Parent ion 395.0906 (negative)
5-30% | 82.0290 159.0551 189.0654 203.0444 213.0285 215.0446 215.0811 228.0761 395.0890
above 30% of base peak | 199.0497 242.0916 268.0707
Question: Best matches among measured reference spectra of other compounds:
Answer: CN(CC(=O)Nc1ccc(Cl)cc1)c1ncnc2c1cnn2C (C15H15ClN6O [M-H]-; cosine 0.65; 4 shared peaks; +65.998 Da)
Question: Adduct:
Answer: [M-H]-
Question: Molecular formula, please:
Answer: C20H17ClN4O3
Question: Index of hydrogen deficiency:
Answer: 14
Question: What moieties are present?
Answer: amide; benzene ring; aryl chloride
Question: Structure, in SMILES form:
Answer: c1cc(Cl)ccc1NC(=O)Cn1c(=O)cnc2cc(C(=O)NC3CC3)ccc21
Question: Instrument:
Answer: Orbitrap ID-X
Question: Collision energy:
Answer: NCE 20%
